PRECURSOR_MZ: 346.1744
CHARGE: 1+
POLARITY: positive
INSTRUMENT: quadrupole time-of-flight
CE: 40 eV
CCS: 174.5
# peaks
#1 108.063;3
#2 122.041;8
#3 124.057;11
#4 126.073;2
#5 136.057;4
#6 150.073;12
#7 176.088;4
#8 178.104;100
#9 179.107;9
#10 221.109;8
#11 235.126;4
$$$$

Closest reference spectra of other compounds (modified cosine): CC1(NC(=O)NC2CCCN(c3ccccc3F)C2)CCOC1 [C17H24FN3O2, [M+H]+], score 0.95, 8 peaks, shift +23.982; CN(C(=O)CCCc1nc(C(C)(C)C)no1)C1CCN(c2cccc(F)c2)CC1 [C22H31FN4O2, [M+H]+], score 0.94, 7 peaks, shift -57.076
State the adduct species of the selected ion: [M+H]+
Formula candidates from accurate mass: C11H28FN5O2S2 (+0.8 ppm), C16H22F3N3O2 (+2.1 ppm), C19H21F2N3O (+5.4 ppm), C14H21F6N3 (+9.1 ppm); 48 CHNOPSFCl formulas within 10 ppm
Chemical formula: C16H22F3N3O2
Give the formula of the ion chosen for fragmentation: C16H23F3N3O2+
Which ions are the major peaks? 221.109 C9H15F2N2O2+, 176.088 C8H12F2NO+, 136.057 C5H8F2NO+, 124.057 C4H8F2NO+, 122.041 C4H6F2NO+
In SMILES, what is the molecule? O=C(NC1CCCN(c2ccccc2F)C1)N(CCO)CC(F)F
What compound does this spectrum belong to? 3-(2,2-difluoroethyl)-1-[1-(2-fluorophenyl)piperidin-3-yl]-3-(2-hydroxyethyl)urea
